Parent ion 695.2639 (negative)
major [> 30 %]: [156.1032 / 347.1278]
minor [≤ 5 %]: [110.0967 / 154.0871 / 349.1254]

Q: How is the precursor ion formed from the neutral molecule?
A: [2M-H]-
Q: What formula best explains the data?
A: C17H21ClN4O2
Q: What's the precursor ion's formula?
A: C34H41Cl2N8O4-
Q: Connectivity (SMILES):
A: CC1CCC(C(=O)O)C(C)N1Cc1cn(-c2ccc(Cl)cc2)nn1
Q: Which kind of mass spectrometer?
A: Bruker timsTOF Pro 2
Q: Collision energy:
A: 40 eV
Q: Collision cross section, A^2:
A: 258.6
